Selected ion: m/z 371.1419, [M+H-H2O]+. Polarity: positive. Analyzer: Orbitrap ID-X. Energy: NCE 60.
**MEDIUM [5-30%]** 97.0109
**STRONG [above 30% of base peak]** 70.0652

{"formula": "C20H24N2O4S", "smiles": "COc1ccc(C(O)CNC(=O)C2CCCN2C(=O)Cc2cccs2)cc1"}
